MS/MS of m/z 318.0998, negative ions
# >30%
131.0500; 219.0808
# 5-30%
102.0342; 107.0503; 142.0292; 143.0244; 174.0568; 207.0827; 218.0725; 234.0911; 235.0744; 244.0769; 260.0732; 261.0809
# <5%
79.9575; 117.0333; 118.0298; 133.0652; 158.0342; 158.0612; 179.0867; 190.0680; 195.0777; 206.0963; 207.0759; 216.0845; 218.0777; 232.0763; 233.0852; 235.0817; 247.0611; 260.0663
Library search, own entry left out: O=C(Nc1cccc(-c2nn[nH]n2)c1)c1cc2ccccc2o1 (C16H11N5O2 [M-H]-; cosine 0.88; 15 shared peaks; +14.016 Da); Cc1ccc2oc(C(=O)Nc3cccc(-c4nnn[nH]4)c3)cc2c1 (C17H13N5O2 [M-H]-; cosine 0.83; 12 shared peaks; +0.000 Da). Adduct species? [M-H]-. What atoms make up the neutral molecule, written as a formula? C17H13N5O2. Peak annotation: 235.0744 C16H11O2-; 234.0911 C16H12NO-; 142.0292 C9H4NO-; 131.0500 C9H7O-; 102.0342 C7H4N-. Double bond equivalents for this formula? 14. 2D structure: Cc1cccc2cc(C(=O)Nc3cccc(-c4nnn[nH]4)c3)oc12. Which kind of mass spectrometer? Bruker timsTOF Pro 2. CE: 40 eV. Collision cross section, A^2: 186.4.
